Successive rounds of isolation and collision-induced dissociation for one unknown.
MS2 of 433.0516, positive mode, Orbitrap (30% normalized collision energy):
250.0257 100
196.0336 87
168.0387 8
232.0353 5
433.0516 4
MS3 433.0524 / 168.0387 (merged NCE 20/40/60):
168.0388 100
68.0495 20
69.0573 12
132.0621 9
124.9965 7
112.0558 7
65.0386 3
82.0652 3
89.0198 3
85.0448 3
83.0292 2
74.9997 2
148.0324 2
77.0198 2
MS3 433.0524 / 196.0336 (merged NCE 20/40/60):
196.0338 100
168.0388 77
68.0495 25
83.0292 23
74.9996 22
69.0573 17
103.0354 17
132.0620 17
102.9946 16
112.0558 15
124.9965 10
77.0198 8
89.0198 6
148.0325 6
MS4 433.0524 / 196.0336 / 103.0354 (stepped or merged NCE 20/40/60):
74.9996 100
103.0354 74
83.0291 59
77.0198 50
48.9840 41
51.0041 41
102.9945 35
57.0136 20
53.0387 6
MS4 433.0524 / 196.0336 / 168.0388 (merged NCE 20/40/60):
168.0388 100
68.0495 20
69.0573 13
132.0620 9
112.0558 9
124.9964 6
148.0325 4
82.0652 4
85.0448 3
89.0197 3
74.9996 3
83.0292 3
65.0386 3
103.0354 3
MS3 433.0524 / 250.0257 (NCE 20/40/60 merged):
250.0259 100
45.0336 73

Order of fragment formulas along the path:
C14H15ClF5N4O2S+, minus C8H6F3N3O2S gives C6H9ClF2N+
C14H15ClF5N4O2S+, minus C7H6F3N3OS gives C7H9ClF2NO+, minus C2H4ClNO gives C5H5F2+
C14H15ClF5N4O2S+, minus C7H6F3N3OS gives C7H9ClF2NO+, minus CO gives C6H9ClF2N+
C14H15ClF5N4O2S+, minus C6H8ClF2NO gives C8H7F3N3OS+
Question: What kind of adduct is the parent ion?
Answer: [M+H]+
Question: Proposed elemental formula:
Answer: C14H14ClF5N4O2S
Question: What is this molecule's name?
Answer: Padsevonil
Question: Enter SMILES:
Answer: n1c(C(F)(F)F)c(CN2CC(CC(F)(F)Cl)CC2=O)n2nc(COC)sc12
